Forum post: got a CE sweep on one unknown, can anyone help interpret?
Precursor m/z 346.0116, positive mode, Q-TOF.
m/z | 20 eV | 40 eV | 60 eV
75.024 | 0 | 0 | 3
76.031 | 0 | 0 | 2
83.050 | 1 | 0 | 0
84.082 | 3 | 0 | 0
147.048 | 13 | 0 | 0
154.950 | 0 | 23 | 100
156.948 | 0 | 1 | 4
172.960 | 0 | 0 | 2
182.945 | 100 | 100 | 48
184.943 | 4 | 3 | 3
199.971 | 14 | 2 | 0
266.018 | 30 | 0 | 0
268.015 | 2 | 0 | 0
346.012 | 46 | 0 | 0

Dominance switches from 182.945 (C7H4BrO+) to 154.950 (C6H4Br+) across the collision energy range.
How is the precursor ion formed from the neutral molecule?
[M+H]+
Exercise: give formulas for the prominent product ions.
266.018 C12H13BrNO+; 199.971 C7H7BrNO+; 182.945 C7H4BrO+; 154.950 C6H4Br+; 147.048 C6H11O2S+
Neutral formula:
C13H16BrNO3S
Predicted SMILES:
CS(=O)(=O)CC1(CNC(=O)c2ccc(Br)cc2)CC1
